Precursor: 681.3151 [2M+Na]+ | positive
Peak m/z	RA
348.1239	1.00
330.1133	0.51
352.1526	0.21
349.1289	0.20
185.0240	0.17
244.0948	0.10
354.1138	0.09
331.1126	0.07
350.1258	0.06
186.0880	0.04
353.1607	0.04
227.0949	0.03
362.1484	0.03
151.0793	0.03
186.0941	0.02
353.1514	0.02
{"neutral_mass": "329.1627", "formula": "C19H23NO4", "precursor_ion": "C38H46N2NaO8+", "fragments": "352.1526 C19H23NNaO4+; 244.0948 C12H15NNaO3+; 186.0880 C10H13NNaO+", "smiles": "CCC(Oc1ccccc1)C(=O)NCc1ccc(OC)c(OC)c1", "instrument": "Bruker timsTOF Pro 2", "collision_energy": "60 eV", "ccs": "255.2"}
